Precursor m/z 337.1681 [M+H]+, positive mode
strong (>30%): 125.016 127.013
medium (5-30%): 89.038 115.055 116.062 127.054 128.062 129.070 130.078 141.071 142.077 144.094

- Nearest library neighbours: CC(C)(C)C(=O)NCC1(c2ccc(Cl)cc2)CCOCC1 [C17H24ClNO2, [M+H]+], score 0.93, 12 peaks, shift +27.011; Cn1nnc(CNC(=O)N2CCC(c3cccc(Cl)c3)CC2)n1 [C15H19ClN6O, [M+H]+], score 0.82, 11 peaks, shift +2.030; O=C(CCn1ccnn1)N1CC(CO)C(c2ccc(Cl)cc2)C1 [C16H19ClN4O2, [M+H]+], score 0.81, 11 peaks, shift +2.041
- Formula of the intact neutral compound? C18H25ClN2O2
- What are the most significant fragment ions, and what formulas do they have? 141.071 C11H9+; 130.078 C10H10+; 129.070 C10H9+; 128.062 C10H8+; 127.054 C10H7+; 125.016 C7H6Cl+; 115.055 C9H7+; 89.038 C7H5+
- What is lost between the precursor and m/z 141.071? C7H17ClN2O2
- Structure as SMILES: C1CC1NC(=O)C(C)NCC1(c2cccc(Cl)c2)CCOCC1
- State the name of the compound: 2-({[4-(3-chlorophenyl)oxan-4-yl]methyl}amino)-N-cyclopropylpropanamide
- Which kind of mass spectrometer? Bruker timsTOF Pro 2
- Collision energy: 60 eV
- Collision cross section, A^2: 185.2
